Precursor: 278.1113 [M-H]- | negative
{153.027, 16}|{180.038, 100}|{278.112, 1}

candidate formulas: C14H15F2N3O (+0.9 ppm), C9H13N9O2 (-2.3 ppm), C9H15F6N3 (+5.6 ppm), C9H18FN5O2S (+7.4 ppm); 18 CHNOPSFCl formulas within 10 ppm
formula: C14H15F2N3O
precursor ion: C14H14F2N3O-
fragments: 180.038 C8H4F2N3-
smiles: OC1CCCC1CNc1cnc2cc(F)c(F)cc2n1
name: 2-{[(6,7-difluoroquinoxalin-2-yl)amino]methyl}cyclopentan-1-ol
instrument: Bruker timsTOF Pro 2
collision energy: 40 eV
ccs: 161.0
